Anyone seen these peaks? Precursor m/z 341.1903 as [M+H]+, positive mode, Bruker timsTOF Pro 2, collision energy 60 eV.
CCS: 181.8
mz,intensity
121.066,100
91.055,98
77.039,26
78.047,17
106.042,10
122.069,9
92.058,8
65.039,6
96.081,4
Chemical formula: C17H28N2O3S
Functional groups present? methoxy; tertiary amine; sulfonamide; benzene ring; piperidine
Can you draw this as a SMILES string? O(C)c1cccc(CN2CCCC(CNS(=O)(=O)C(C)C)C2)c1
